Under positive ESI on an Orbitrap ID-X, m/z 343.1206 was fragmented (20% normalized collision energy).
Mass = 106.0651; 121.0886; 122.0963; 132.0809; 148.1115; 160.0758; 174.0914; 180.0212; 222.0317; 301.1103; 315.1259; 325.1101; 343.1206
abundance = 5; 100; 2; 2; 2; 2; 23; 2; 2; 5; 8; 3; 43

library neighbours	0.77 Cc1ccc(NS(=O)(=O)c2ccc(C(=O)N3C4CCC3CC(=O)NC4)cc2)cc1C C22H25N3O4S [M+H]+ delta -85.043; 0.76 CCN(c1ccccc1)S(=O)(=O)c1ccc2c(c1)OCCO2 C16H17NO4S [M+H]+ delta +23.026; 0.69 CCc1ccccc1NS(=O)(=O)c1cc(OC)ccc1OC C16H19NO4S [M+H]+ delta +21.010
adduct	[M+H]+
candidate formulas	C19H19ClN2O2 (-0.5 ppm), C12H16ClFN8O (+4.0 ppm), C13H23FO7S (-4.5 ppm), C9H19F5N4O2S (-4.6 ppm); 35 CHNOPSFCl formulas within 5 ppm
formula	C19H19ClN2O2
groups	imide, aniline nitrogen, benzene ring, aryl chloride
smiles	c1cc(NC2CC(=O)N(c3ccc(Cl)cc3C)C2=O)ccc1CC
